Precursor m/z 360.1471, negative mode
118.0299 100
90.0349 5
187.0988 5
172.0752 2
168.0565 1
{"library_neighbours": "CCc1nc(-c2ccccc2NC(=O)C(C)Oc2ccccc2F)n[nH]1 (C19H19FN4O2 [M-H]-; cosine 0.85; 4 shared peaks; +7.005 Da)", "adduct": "[M-H]-", "neutral_mass": "361.1539", "candidate_formulas": "C20H19N5O2 (+1.4 ppm), C17H20FN5O3 (-1.8 ppm), C12H23F4N5OS (-4.3 ppm), C12H24ClN9S (-5.6 ppm), C16H25ClFN3O3 (-6.8 ppm); 66 CHNOPSFCl formulas within 10 ppm", "formula": "C20H19N5O2", "groups": "amide, nitrile, benzene ring", "smiles": "CC(Oc1ccc(C#N)cc1)C(=O)Nc1ccccc1-c1nc(CC)n[nH]1", "instrument": "Bruker timsTOF Pro 2", "collision_energy": "60 eV", "ccs": "190.1"}
